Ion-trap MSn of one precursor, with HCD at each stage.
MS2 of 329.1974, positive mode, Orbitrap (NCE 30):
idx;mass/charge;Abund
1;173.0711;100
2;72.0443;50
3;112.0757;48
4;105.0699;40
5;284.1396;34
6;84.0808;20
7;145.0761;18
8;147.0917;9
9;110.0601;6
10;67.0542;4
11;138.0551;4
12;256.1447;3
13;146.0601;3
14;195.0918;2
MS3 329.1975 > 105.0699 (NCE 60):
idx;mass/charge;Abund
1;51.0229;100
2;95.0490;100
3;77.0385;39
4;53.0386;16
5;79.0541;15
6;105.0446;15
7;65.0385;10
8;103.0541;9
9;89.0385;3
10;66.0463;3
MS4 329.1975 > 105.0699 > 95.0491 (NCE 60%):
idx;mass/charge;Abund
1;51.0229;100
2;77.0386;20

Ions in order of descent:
C18H25N4O2+ -(C10H16N4O2)-> C8H9+
Q: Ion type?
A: [M+H]+
Q: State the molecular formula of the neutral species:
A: C18H24N4O2
Q: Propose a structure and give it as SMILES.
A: Cc1ccccc1Cc1noc(C2CCN(C(=O)N(C)C)CC2)n1
Q: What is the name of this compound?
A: N,N-dimethyl-4-{3-[(2-methylphenyl)methyl]-1,2,4-oxadiazol-5-yl}piperidine-1-carboxamide
